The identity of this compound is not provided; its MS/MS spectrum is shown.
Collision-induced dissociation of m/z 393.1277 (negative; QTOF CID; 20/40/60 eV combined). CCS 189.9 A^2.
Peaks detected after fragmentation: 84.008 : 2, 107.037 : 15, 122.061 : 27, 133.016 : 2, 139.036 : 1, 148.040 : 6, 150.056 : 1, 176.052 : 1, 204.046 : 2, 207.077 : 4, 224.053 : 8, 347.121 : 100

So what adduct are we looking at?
[M+HCOO]-
Monoisotopic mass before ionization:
348.1285
Formula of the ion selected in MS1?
C19H19F2N2O5-
Major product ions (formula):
347.121 C18H17F2N2O3-; 122.061 C7H8NO-; 107.037 C6H5NO-
Fragment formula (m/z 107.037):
C6H5NO-
Which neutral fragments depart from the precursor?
CH2O2 (formic acid from the adduct) to 347.121
Write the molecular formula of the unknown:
C18H18F2N2O3
double_bond_equivalents:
10
What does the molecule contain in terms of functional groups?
amide, alcohol, methoxy, benzene ring, pyridine, pyrrolidine, aryl fluoride
Please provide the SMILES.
COc1ccc(CC(=O)N2CC(O)CC2c2ccc(F)c(F)c2)nc1
Known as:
1-[2-(3,4-difluorophenyl)-4-hydroxypyrrolidin-1-yl]-2-(5-methoxypyridin-2-yl)ethan-1-one
